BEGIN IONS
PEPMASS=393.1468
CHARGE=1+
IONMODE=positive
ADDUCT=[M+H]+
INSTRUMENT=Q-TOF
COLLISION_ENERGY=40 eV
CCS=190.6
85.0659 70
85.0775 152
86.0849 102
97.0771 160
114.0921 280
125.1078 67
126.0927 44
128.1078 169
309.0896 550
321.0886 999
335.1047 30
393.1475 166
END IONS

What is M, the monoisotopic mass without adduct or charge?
392.1381
Precursor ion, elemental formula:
C17H24F3N2O3S+
Annotated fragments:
321.0886 C13H16F3N2O2S+; 309.0896 C12H16F3N2O2S+; 114.0921 C6H12NO+
State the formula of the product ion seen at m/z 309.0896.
C12H16F3N2O2S+
What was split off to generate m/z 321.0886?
C4H8O
Formula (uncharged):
C17H23F3N2O3S
Ring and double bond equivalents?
6
Groups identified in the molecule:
tertiary amine, sulfonamide, benzene ring, piperazine, trifluoromethyl
Tentative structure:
O=S(=O)(c1ccc(CC(F)(F)F)cc1)N1CCN(C2CCOCC2)CC1
